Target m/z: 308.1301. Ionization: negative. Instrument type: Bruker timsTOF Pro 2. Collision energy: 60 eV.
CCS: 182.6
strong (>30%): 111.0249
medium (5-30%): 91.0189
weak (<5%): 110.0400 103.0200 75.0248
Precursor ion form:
[M-H]-
MONOISOTOPIC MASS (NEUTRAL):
309.1376
Best-fit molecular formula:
C16H20FNO4
Annotate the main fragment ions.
111.0249 C6H4FO-; 91.0189 C6H3O-
Does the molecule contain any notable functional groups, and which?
carboxylic acid, amide, benzene ring, aryl fluoride
Resolved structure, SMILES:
O=C(O)CC1CCCN(C(=O)COc2cccc(F)c2)CC1
